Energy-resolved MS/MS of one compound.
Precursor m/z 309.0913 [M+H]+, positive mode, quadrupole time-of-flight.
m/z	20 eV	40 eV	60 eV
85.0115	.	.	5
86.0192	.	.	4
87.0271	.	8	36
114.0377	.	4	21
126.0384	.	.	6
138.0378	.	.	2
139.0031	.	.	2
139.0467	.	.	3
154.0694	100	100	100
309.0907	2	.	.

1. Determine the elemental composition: C14H16N2O4S
2. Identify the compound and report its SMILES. Cc1nc(C(C)(C)NC(=O)c2cc(C(=O)O)co2)sc1C
3. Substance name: 5-{[2-(4,5-dimethyl-1,3-thiazol-2-yl)propan-2-yl]carbamoyl}furan-3-carboxylic acid
